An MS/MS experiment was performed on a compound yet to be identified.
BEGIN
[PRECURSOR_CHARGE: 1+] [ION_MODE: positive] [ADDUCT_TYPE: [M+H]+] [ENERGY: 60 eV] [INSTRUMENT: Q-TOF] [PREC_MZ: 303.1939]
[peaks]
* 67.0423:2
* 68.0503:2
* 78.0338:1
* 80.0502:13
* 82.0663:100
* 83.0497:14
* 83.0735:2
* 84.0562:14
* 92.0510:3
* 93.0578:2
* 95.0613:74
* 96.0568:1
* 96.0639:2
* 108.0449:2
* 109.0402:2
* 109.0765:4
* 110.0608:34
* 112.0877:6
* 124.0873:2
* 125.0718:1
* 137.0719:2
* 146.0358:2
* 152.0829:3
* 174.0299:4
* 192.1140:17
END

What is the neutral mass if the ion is [M+H]+? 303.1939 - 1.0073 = 302.1866 Da.
We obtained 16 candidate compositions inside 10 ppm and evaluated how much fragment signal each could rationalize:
C12H23FN6O2 -0.1 ppm, 98%
C13H27N4O2P -1.8 ppm, 98%
C15H22N6O +3.7 ppm, 99%
C12H26N6OS -7.5 ppm, 92%
C15H22N6O is favoured by the fragmentation data (+3.7 ppm; RDBE 8).
Key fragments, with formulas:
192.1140 C10H14N3O+, loss of C5H9N3
95.0613 C5H7N2+, loss of C10H16N4O
84.0562 C3H6N3+, loss of C12H17N3O
82.0663 C5H8N+, loss of C10H15N5O
80.0502 C5H6N+, loss of C10H17N5O
Fragment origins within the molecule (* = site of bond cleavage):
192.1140 *CN1CCC(c2nc(C3CC3)no2)C1
84.0562 *c1nnc(C)n1*
82.0663 *CN1CCC(*)C1
80.0502 *CN1CCC(*)C1
Confirmed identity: 3-cyclopropyl-5-{1-[(4-ethyl-5-methyl-4H-1,2,4-triazol-3-yl)methyl]pyrrolidin-3-yl}-1,2,4-oxadiazole, C15H22N6O, CCn1c(C)nnc1CN1CCC(c2nc(C3CC3)no2)C1
